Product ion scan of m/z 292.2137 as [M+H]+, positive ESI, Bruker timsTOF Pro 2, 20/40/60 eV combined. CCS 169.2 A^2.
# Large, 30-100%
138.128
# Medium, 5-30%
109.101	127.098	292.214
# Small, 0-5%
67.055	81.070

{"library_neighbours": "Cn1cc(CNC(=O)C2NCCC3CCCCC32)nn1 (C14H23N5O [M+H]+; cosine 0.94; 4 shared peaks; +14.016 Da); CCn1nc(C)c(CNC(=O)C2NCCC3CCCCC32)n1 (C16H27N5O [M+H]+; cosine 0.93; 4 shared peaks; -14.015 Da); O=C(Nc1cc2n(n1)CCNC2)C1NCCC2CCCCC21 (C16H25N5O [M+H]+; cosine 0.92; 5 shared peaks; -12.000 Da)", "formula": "C15H25N5O", "fragments": "138.128 C9H16N+, 127.098 C5H11N4+, 109.101 C8H13+", "smiles": "CN(Cc1cn(C)nn1)C(=O)C1NCCC2CCCCC21"}
